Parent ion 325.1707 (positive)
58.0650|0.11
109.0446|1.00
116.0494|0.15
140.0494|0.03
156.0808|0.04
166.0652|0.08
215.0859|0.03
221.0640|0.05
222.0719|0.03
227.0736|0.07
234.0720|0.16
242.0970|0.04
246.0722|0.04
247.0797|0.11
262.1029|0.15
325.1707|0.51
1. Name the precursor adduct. [M+H]+
2. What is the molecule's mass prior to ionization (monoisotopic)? 324.1638
3. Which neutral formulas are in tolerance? C13H29N2O3PS (-0.7 ppm), C20H21FN2O (-1.1 ppm), C14H29ClN2O2S (-1.2 ppm), C22H25Cl (-3.3 ppm); 17 CHNOPSFCl formulas within 5 ppm
4. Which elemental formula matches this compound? C20H21FN2O
5. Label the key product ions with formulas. 234.0720 C16H9FN+, 116.0494 C8H6N+, 109.0446 C7H6F+
6. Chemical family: Benzenoids > Benzene and substituted derivatives > Phenylbutylamines
7. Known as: Escitalopram
8. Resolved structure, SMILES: CN(C)CCCC1(c2ccc(F)cc2)OCc2cc(C#N)ccc21
9. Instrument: Orbitrap ID-X
10. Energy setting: stepped or merged NCE 20/45/60
